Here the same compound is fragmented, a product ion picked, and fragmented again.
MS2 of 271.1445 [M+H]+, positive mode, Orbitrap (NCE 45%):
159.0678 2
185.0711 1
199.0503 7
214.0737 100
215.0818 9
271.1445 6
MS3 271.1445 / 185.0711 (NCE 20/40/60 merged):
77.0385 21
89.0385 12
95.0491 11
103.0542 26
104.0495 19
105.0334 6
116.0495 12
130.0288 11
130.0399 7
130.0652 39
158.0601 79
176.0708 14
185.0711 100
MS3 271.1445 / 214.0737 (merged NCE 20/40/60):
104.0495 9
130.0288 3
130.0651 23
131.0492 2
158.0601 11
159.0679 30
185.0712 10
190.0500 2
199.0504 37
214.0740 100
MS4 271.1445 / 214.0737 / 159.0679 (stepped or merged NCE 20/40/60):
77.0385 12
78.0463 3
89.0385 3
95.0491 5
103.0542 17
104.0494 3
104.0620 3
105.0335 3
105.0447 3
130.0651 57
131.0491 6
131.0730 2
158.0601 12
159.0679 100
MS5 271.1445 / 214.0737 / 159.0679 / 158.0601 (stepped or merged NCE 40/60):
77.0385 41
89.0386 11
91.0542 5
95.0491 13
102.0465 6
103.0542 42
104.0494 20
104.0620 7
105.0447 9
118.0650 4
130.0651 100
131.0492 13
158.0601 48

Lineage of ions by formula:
C16H19N2O2+, minus C5H10O gives C11H9N2O+
C16H19N2O2+, minus C4H9 gives C12H10N2O2+, minus C2HNO gives C10H9NO+, minus H gives C10H8NO+
FORMULA: C16H18N2O2
SMILES: CCC(C)C1NC(=O)c2c1n(C)c1ccccc1c2=O
NAME: Quinolactacin A
MAIN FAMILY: Trichocomaceae
